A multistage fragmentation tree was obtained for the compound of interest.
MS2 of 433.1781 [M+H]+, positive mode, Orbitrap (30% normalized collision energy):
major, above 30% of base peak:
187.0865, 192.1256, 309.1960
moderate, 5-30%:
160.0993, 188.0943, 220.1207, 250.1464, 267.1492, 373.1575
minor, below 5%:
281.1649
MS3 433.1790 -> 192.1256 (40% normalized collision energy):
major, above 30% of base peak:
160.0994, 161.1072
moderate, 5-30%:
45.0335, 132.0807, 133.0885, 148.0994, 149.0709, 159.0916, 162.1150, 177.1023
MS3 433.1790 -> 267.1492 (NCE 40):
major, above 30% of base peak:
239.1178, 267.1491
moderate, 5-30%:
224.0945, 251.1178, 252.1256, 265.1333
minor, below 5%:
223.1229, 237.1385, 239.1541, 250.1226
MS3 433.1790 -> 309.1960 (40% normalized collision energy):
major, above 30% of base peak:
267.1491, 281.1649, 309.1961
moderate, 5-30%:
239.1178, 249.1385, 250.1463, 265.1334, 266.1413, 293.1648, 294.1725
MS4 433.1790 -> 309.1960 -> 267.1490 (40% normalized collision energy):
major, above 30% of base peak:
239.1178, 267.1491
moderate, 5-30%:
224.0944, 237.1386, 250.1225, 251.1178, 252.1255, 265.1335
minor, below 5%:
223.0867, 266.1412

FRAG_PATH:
C22H29N2O5S+ -(C11H13O4S)-> C11H16N2O+
1. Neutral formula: C22H28N2O5S
2. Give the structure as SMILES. CCCOc1ccc(S(=O)(=O)Nc2ccc3c(c2)N(C(=O)COC)CCC3)cc1C
